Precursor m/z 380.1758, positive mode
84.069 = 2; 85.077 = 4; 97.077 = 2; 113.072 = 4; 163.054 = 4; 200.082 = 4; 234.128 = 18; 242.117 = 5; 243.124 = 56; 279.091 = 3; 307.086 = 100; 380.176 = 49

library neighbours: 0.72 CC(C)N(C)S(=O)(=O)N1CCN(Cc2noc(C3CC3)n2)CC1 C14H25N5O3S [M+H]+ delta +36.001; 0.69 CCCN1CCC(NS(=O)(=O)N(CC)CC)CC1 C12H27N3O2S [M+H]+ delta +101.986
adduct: [M+H]+
formula: C17H25N5O3S
fragments: 307.086 C13H15N4O3S+, 243.124 C13H15N4O+, 200.082 C11H10N3O+, 113.072 C5H9N2O+, 85.077 C4H9N2+
smiles: CCN(CC)S(=O)(=O)N1CCN(CC(=O)Nc2ccc(C#N)cc2)CC1
instrument: Bruker timsTOF Pro 2
collision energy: 20 eV
ccs: 201.3
